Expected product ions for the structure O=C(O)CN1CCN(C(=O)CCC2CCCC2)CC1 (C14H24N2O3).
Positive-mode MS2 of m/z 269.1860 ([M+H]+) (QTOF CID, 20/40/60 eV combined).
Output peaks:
[(77.0393 | 2) (79.0550 | 11) (81.0704 | 2) (99.0925 | 25) (107.0863 | 8) (125.0970 | 2) (145.0981 | 100) (226.1442 | 2) (269.1869 | 16)]
Collision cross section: 175.1
